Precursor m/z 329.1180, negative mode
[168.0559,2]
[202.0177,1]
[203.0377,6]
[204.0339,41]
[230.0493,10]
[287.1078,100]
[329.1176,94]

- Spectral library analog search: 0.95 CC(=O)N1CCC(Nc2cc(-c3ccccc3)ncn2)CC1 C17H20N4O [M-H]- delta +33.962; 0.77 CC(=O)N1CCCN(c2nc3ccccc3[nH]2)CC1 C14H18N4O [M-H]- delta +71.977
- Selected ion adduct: [M-H]-
- Formulas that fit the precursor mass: C17H19ClN4O (+1.6 ppm), C12H19FN6O2S (-6.5 ppm), C18H14N6O (+7.2 ppm), C13H25Cl2FN2O2 (-7.4 ppm), C10H24ClN4O4P (+8.8 ppm); 65 CHNOPSFCl formulas within 10 ppm
- What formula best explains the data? C17H19ClN4O
- RDBE: 10
- Can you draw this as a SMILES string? CC(=O)N1CCC(Nc2cc(-c3cccc(Cl)c3)ncn2)CC1
- MS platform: Bruker timsTOF Pro 2
- Collision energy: stepped 20/40/60 eV
- CCS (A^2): 186.1
